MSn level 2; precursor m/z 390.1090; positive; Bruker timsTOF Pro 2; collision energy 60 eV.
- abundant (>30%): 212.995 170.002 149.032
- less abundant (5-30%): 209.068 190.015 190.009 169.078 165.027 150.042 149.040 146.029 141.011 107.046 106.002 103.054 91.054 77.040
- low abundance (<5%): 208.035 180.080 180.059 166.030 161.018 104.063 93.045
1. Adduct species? [M+H]+
2. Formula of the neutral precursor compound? C16H18F3N3O3S
3. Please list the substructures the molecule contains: sulfonamide, benzene ring, morpholine, pyrazole, trifluoromethyl
4. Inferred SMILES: CC1CN(S(=O)(=O)c2cn(C)nc2C(F)(F)F)C(c2ccccc2)CO1
